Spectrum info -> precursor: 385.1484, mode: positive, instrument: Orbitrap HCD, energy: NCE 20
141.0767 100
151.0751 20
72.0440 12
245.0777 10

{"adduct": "[M+H]+", "formula": "C17H19F3N4O3", "groups": "amide; benzene ring; trifluoromethyl", "smiles": "O=C(CCn1ccnn1)NC1(c2cccc(OC(F)(F)F)c2)CCOCC1"}
